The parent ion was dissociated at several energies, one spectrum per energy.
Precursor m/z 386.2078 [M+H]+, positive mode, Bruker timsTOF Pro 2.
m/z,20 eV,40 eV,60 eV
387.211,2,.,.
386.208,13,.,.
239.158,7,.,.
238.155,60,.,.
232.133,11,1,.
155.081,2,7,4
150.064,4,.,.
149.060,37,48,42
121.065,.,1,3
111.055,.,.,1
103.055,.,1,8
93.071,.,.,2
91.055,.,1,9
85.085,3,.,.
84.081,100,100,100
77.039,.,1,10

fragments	238.155 C12H20N3O2+, 232.133 C14H18NO2+, 149.060 C9H9O2+, 84.081 C5H10N+, 77.039 C6H5+
formula	C21H27N3O4
smiles	CCc1ccc(O)c(C(=O)N2CCCCC2c2nnc(C3CCOCC3)o2)c1
